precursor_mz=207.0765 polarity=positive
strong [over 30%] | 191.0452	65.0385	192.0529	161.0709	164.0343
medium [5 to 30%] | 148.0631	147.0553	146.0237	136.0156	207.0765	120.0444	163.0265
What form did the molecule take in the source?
[M+H]+
Write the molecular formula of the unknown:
C10H10N2O3
Molecular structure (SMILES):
CN(C)c1nc2cc(C(=O)O)ccc2o1
MS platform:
Orbitrap ID-X
CE:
60% (normalized)
